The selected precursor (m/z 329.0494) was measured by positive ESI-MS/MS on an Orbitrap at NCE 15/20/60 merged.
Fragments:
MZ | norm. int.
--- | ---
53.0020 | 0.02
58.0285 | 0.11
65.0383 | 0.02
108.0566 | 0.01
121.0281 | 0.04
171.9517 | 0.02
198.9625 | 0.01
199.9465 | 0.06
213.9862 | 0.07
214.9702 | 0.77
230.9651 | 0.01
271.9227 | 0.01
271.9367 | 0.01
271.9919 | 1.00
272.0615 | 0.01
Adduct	[M+H]+
Formula	C13H17BrN2O3
Groups	amide; methoxy; secondary amine; benzene ring; aryl bromide
Smiles	COc1cc(CNC2CC2)cc(Br)c1OCC(N)=O
